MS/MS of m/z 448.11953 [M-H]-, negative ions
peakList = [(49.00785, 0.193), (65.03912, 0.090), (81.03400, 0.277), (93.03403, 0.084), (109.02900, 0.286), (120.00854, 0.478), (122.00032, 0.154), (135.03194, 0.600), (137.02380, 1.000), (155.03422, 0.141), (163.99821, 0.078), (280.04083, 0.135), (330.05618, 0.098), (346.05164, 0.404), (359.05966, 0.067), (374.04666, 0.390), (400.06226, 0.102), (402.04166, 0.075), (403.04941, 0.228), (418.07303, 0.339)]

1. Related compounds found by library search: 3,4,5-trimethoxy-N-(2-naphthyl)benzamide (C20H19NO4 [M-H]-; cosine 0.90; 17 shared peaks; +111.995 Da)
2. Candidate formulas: C25H20FNO6 (-1.5 ppm), C13H18ClF6N9 (-2.2 ppm), C16H19F4N7O2S (+2.4 ppm); 124 CHNOPSFCl formulas within 5 ppm
3. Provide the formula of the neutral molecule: C25H20FNO6
4. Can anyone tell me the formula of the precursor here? C25H19FNO6-
5. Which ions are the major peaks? 418.07303 C23H13FNO6-; 400.06226 C23H11FNO5-
6. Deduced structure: COc1cc(C(=O)Nc2ccc3oc(-c4ccccc4F)cc(=O)c3c2)cc(OC)c1OC
7. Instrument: Orbitrap ID-X
8. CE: NCE 60%
